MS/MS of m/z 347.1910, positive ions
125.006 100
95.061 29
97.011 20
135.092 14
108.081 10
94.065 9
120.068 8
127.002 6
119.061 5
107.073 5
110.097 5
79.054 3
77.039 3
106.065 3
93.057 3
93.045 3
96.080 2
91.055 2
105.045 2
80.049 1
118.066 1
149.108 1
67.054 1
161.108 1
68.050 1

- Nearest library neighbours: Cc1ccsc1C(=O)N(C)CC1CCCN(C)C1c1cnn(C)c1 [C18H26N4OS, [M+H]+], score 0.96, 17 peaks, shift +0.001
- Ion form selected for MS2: [M+H]+
- Formula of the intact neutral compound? C18H26N4OS
- What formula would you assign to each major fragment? 125.006 C6H5OS+; 97.011 C5H5S+; 95.061 C5H7N2+
- Name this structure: N,4-dimethyl-N-{[(2R,3S)-1-methyl-2-(1-methyl-1H-pyrazol-4-yl)piperidin-3-yl]methyl}thiophene-3-carboxamide
- Which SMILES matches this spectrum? Cc1cscc1C(=O)N(C)CC1CCCN(C)C1c1cnn(C)c1
- Which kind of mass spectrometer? Bruker timsTOF Pro 2
- CE: 60 eV
- Collision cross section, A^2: 183.9
